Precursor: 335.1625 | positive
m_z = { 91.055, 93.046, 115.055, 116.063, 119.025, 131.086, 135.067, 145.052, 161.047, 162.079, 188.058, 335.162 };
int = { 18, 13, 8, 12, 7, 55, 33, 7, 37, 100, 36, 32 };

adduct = [M+H]+
neutral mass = 334.1542
formula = C18H18N6O
diagnostic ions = 91.055 = benzyl/tropylium
smiles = N(Cc1ccc(C2CC2)cc1)C(=O)Nc1cccnc1-n1cncn1
instrument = Bruker timsTOF Pro 2
collision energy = stepped 20/40/60 eV
ccs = 173.6
